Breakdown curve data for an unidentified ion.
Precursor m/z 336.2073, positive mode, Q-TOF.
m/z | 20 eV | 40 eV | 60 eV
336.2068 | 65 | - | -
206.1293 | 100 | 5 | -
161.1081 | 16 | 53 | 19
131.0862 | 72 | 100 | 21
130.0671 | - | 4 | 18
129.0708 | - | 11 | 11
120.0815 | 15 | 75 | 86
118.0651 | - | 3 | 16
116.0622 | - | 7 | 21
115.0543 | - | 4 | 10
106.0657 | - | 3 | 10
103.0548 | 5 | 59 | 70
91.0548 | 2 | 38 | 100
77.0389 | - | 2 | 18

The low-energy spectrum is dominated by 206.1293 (C11H16N3O+), the high-energy spectrum by 91.0548 (C7H7+).
Identify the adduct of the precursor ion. [M+H]+
What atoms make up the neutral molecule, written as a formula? C21H25N3O
Proposed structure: O=C(CN1CCC(c2ccncc2)C1)NC1(c2ccccc2)CCC1
Which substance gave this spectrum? N-(1-phenylcyclobutyl)-2-[3-(pyridin-4-yl)pyrrolidin-1-yl]acetamide
